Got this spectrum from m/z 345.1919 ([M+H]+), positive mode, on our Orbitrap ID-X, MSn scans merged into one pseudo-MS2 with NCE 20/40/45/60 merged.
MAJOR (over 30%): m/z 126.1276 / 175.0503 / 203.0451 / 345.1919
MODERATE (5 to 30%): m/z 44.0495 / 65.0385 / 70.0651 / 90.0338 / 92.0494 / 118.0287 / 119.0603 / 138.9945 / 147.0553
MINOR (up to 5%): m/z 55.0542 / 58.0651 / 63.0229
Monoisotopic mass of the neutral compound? 344.1848. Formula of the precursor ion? C18H25N4O3+. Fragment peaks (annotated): 203.0451 C10H7N2O3+, 175.0503 C9H7N2O2+, 126.1276 C8H16N+. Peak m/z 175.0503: C9H7N2O2+. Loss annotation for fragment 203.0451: C8H18N2. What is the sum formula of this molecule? C18H24N4O3. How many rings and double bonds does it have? 9. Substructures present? amide, lactam, tertiary amine, benzene ring, piperidine. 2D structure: CN1CCC(CCNC(=O)c2ccc3c(c2)NC(=O)CNC3=O)CC1.
